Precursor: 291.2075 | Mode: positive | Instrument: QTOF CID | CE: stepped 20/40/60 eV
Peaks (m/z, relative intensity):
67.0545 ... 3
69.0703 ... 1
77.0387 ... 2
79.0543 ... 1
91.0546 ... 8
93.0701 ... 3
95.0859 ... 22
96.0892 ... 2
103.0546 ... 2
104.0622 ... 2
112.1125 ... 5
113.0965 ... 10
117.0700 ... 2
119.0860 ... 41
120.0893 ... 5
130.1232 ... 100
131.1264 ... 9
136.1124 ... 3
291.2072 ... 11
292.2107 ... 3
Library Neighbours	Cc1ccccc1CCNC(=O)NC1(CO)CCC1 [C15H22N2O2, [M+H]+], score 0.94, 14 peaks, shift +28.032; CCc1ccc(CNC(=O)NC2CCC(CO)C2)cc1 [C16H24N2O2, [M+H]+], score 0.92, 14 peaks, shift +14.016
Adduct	[M+H]+
Candidate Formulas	C10H26N8S (+0.4 ppm), C14H27FN2O3 (-1.2 ppm), C17H26N2O2 (+2.7 ppm), C14H30N2O2S (-8.9 ppm); 9 CHNOPSFCl formulas within 10 ppm
Formula	C17H26N2O2
Fragments	130.1232 C7H16NO+; 119.0860 C9H11+; 113.0965 C7H13O+; 95.0859 C7H11+; 91.0546 C7H7+
Diagnostic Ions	91.0546 = benzyl/tropylium, 77.0387 = phenyl
Smiles	Cc1cc(C)cc(CNC(=O)NCC2CCCC(C)O2)c1
